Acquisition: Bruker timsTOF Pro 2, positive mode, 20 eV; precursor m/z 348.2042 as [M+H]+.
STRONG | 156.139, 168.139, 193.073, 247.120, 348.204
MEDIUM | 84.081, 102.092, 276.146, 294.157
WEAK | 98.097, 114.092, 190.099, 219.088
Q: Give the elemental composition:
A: C17H25N5O3
Q: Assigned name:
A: 8-{[3-(cyclopropylmethoxy)piperidin-1-yl]methyl}-1,3-dimethyl-2,3,6,9-tetrahydro-1H-purine-2,6-dione
Q: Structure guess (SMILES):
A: Cn1c(=O)c2nc(CN3CCCC(OCC4CC4)C3)[nH]c2n(C)c1=O
